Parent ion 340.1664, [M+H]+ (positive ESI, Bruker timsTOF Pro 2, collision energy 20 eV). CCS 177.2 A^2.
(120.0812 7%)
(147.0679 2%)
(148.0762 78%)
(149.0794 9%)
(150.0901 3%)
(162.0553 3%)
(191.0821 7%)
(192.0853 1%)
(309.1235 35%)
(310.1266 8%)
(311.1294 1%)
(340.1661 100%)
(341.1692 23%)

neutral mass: 339.1583
formula: C19H21N3O3
precursor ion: C19H22N3O3+
smiles: CNC(=O)c1ccc(CN(C)CCn2c(=O)oc3ccccc32)cc1
